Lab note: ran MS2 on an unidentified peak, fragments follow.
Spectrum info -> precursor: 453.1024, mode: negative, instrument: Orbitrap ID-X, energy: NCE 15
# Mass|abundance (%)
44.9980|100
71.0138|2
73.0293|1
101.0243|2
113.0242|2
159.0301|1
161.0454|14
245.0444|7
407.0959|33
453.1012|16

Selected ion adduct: [M+HCOO]-. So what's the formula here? C19H20O10. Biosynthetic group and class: Polyketides / Chromanes / Chromones. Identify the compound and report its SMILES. COc1c2ccoc2cc2oc(COC3OC(CO)C(O)C(O)C3O)cc(=O)c12. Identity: Khelloside.
